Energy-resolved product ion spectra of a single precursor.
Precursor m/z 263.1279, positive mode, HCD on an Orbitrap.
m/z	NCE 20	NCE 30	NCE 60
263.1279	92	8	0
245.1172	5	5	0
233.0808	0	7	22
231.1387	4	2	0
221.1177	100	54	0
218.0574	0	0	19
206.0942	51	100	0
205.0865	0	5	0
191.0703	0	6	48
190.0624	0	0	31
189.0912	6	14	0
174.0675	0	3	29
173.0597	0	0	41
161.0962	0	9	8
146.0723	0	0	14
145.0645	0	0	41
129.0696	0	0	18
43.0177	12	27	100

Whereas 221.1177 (C13H17O3+) is the most intense fragment under gentle conditions, 43.0177 (C2H3O+) prevails under harsh ones.
Q: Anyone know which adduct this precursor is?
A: [M+H]+
Q: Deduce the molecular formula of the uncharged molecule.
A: C15H18O4
Q: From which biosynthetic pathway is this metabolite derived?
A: Terpenoids; Sesquiterpenoids
Q: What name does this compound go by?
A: 1-Dehydroperuvinine
Q: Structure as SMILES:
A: C=C1C(=O)OC2CC(C)C3=CC(=O)C(O)C3(C)CC12
Q: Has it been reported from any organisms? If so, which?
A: Parthenium tomentosum
